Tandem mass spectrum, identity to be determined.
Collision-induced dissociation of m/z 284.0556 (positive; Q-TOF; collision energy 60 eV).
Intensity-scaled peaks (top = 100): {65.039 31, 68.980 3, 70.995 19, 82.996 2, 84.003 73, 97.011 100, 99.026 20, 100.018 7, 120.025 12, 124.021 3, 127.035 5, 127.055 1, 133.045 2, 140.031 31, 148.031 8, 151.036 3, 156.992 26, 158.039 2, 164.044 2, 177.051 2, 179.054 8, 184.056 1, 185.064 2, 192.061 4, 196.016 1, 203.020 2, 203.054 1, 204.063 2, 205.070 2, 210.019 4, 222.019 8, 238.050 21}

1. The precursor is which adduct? [M+H]+
2. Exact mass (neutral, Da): 283.0479
3. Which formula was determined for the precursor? C13H12F2NO2S+
4. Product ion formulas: 238.050 C12H10F2NS+; 222.019 C11H6F2NS+; 210.019 C10H6F2NS+
5. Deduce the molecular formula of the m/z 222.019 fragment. C11H6F2NS+
6. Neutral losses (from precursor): CH2O2 (formic acid (or H2O + CO)) to 238.050; C3H6O2 (C3H6O2 (methyl acetate or propionic acid)) to 210.019
7. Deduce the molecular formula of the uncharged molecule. C13H11F2NO2S
8. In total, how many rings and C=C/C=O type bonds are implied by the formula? 8
9. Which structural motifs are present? carboxylic acid; benzene ring; thiazole; aryl fluoride
10. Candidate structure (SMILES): s1cc(C(C)(C)C(=O)O)nc1-c1cc(F)ccc1F
